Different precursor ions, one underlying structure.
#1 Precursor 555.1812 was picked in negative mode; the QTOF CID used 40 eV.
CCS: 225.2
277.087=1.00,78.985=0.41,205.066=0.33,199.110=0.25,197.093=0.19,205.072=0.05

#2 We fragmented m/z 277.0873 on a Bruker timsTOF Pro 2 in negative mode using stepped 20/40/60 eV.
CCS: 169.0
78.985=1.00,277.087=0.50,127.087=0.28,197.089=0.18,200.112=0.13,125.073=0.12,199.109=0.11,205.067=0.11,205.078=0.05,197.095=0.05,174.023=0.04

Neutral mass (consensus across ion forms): 278.0942 from 555.1812 as [2M-H]-, 278.0946 from 277.0873 as [M-H]-
Formula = C10H18N2O5S
Fragments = from the [M-H]- precursor, 205.067 C7H13N2O3S-; 199.109 C9H15N2O3-; 127.087 C6H11N2O-; 125.073 C6H9N2O-; 78.985 CH3O2S-
Smiles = CN(CCC(=O)O)C(=O)C1CCCN1S(C)(=O)=O
